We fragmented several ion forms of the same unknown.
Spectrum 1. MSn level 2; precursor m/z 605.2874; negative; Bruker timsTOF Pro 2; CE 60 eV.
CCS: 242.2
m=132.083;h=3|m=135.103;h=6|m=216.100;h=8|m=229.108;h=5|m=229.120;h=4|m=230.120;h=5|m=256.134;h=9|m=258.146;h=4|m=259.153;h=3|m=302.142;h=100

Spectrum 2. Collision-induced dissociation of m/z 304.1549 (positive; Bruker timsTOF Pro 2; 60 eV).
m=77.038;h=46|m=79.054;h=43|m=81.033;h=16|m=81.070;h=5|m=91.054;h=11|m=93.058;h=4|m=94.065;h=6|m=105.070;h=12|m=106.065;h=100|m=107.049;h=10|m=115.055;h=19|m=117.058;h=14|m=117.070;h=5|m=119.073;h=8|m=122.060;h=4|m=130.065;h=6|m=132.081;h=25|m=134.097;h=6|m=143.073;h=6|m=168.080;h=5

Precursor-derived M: 303.1473 from 605.2874 as [2M-H]-, 303.1476 from 304.1549 as [M+H]+.
FORMULA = C17H21NO4
FRAGMENTS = from the [2M-H]- precursor, 302.142 C17H20NO4-; 256.134 C16H18NO2-; 230.120 C14H16NO2-
SMILES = CC(Cc1ccc(NC(=O)C2CC3CCC2O3)cc1)C(=O)O
